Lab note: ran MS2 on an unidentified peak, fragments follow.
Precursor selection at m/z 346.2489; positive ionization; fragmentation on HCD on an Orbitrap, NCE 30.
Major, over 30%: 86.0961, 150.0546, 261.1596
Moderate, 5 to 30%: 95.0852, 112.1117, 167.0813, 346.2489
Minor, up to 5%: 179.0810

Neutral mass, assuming [M+H]+: 346.2489 - 1.0073 = 345.2416 Da.
Got 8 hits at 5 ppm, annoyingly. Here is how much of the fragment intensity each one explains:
C20H31N3O2 0.0 ppm, 100%
C10H29F2N9O2 +1.1 ppm, 65%
C13H31N9S -2.0 ppm, 80%
C15H32ClN7 +2.5 ppm, 95%
C17H32FN3O3 -3.3 ppm, 37%
The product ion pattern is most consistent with C20H31N3O2 (mass error 0.0 ppm, RDBE 7).
Annotated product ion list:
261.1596 C15H21N2O2+, loss of piperidine (C5H11N)
179.0810 C9H11N2O2+, loss of C11H21N
167.0813 C8H11N2O2+, loss of C12H21N
150.0546 C8H8NO2+, loss of C12H24N2
112.1117 C7H14N+, loss of C13H18N2O2
95.0852 C7H11+, loss of C13H21N3O2
86.0961 C5H12N+, loss of C15H20N2O2
Possible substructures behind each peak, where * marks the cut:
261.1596 *C1(CNC(=O)Cc2ccc(OC)cn2)CCCCC1
179.0810 *CNC(=O)Cc1ccc(OC)cn1
167.0813 *NC(=O)Cc1ccc(OC)cn1
150.0546 *C(=O)Cc1ccc(OC)cn1
These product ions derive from c1cc(CC(=O)NCC2(N3CCCCC3)CCCCC2)ncc1OC, molecular formula C20H31N3O2.
